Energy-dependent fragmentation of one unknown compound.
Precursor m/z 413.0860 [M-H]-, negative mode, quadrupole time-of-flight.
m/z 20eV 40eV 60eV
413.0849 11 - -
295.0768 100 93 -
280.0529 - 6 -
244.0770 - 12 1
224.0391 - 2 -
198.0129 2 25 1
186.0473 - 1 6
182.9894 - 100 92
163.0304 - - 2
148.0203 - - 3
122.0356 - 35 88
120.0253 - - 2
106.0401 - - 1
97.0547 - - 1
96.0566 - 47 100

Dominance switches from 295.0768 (C13H13ClFN4O-) to 96.0566 (C4H6N3-) across the collision energy range.
Label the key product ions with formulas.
295.0768 C13H13ClFN4O-; 198.0129 C9H6ClFNO-; 122.0356 C5H4N3O-; 96.0566 C4H6N3-
What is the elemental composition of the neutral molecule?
C17H20ClFN4O3S
Propose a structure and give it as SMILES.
Cc1cc(NC(=O)CN(C)c2ccc(F)c(Cl)c2)n(C2CCS(=O)(=O)C2)n1
